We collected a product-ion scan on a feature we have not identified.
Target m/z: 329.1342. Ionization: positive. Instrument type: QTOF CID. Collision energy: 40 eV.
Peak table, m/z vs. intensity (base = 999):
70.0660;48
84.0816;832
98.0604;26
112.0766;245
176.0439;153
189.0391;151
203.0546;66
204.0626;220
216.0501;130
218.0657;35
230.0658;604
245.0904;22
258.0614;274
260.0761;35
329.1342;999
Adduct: [M+H]+
Formula: C13H15F3N6O
Groups: amide, pyrrolidine, pyrimidine, trifluoromethyl
Smiles: CN(CC(=O)N1CCCC1)c1cc(C(F)(F)F)nc2ncnn12
Name: 2-{methyl[5-(trifluoromethyl)-[1,2,4]triazolo[1,5-a]pyrimidin-7-yl]amino}-1-(pyrrolidin-1-yl)ethan-1-one
